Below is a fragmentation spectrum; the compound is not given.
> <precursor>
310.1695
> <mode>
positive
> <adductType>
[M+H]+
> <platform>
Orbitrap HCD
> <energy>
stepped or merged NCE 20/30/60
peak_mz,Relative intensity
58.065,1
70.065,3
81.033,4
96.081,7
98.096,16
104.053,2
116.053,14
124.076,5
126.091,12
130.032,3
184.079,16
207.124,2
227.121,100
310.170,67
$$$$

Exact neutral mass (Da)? 309.1623. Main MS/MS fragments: 227.121 C11H19N2OS+; 184.079 C9H14NOS+; 98.096 C6H12N+. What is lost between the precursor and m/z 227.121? C3H5N3. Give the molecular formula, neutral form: C14H23N5OS. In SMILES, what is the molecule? n1(C)ncnc1CN1CCCC(C(=O)N2CCSCC2)C1. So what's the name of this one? 4-{1-[(1-methyl-1H-1,2,4-triazol-5-yl)methyl]piperidine-3-carbonyl}thiomorpholine.
